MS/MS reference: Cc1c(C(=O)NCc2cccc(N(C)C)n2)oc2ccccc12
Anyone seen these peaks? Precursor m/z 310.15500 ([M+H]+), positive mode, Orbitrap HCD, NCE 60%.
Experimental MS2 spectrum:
major (>30%) at m/z 159.04407	94.06489	106.06492	103.05401.
moderate (5-30%) at m/z 135.09160	95.07272	120.06805	131.04903	79.05395	95.04890	92.04926.
minor (<5%) at m/z 115.05409	80.04924	77.03832	65.03836	42.03370.
